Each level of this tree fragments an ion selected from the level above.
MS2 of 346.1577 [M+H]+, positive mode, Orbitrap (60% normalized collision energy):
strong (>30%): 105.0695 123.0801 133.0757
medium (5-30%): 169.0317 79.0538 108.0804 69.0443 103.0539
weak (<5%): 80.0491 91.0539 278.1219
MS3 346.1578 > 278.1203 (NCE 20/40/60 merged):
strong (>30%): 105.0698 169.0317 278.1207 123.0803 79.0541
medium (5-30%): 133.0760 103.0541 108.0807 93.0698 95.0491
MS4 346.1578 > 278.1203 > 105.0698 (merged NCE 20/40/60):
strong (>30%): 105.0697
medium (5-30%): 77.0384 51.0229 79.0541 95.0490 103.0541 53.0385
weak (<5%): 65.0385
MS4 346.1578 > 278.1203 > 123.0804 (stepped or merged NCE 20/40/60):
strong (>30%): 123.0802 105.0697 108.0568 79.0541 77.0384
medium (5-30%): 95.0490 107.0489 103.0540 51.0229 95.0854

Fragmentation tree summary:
C18H24N3O2S+ -(C3H4N2)-> C15H20NO2S+ -(C7H11NO2S)-> C8H9+
Formula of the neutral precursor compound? C18H23N3O2S. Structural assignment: Cc1ccc(S(=O)(=O)N2C3CCC2CC(n2ccnc2)C3)c(C)c1.
